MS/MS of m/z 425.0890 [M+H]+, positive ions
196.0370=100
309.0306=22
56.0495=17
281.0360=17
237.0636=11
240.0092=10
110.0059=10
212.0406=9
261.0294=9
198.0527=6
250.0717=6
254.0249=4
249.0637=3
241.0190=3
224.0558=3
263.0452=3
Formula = C18H15F3N4O3S
Fragments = 309.0306 C14H8F3N2OS+; 56.0495 C3H6N+
Groups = amide, carbamate, benzene ring, thiophene, pyrazole, trifluoromethyl
Smiles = Cc1nn(-c2cccc(C(F)(F)F)c2)c2sc(C(=O)NCC3CNC(=O)O3)cc12
Instrument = Orbitrap ID-X
Collision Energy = NCE 60
